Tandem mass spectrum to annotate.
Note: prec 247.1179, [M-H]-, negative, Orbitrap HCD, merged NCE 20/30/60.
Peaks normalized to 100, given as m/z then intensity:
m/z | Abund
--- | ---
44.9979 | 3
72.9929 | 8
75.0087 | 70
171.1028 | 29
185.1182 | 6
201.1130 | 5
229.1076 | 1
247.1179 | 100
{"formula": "C11H20O6", "smiles": "O=C(O)CCCCCCCC(O)C(O)C(=O)O"}
